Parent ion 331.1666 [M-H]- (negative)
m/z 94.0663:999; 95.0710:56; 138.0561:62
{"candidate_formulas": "C18H24N2O4 (+0.8 ppm), C13H27F3N2O2S (-2.0 ppm), C12H26F2N2O6 (-6.1 ppm), C18H25ClN4 (-8.7 ppm); 35 CHNOPSFCl formulas within 10 ppm", "formula": "C18H24N2O4", "fragments": "138.0561 C7H8NO2-, 94.0663 C6H8N-", "rdbe": "8", "smiles": "CCOC(=O)c1[nH]c(C)c(C(=O)NC(C)CCc2ccco2)c1C", "instrument": "Bruker timsTOF Pro 2", "collision_energy": "60 eV", "ccs": "191.5"}
